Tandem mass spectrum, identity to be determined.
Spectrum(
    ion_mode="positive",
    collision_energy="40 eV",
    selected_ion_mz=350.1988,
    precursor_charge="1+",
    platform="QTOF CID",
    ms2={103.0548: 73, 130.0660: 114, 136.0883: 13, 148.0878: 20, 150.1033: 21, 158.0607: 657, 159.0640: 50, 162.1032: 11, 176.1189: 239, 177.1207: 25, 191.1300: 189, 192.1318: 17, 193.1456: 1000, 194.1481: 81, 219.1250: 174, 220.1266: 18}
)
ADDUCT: [M+H]+
FORMULA: C20H23N5O
SMILES: Cc1ccc2cc(C(=O)N3CCC(c4n[nH]c(C5CC5)n4)CC3)[nH]c2c1
